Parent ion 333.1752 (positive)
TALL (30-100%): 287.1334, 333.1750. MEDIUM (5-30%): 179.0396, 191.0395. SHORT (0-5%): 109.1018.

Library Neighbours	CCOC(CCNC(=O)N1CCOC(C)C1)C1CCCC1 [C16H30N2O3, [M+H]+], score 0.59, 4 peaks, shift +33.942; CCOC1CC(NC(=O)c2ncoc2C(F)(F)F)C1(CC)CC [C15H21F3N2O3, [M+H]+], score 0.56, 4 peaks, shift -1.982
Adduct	[M+H]+
Formula	C17H24N4OS
Fragments	287.1334 C15H19N4S+, 191.0395 C8H7N4S+, 179.0396 C7H7N4S+
Smiles	n1ccccc1-c1nnc(NCCC(OCC)C2CCCC2)s1
Instrument	Bruker timsTOF Pro 2
Collision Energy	20 eV
Ccs	182.0
